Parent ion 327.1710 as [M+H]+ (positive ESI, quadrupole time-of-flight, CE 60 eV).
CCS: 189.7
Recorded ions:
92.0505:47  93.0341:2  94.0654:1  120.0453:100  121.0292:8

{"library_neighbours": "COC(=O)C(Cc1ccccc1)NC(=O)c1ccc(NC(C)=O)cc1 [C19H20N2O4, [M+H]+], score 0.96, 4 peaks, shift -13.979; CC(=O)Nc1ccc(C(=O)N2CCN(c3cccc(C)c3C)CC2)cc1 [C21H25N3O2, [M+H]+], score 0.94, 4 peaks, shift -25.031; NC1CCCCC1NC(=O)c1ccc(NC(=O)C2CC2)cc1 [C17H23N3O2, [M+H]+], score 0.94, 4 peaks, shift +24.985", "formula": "C19H22N2O3", "smiles": "CC(=O)Nc1ccc(C(=O)Nc2cc(C(C)(C)C)ccc2O)cc1"}
